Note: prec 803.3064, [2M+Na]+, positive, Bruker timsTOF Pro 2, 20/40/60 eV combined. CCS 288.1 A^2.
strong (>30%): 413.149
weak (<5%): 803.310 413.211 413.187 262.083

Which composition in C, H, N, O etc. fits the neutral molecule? C23H22N2O4. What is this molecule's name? 1-{2-[5-(4-methylphenyl)-1,3-oxazol-2-yl]benzoyl}piperidine-4-carboxylic acid. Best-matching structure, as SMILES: Cc1ccc(-c2cnc(-c3ccccc3C(=O)N3CCC(C(=O)O)CC3)o2)cc1.
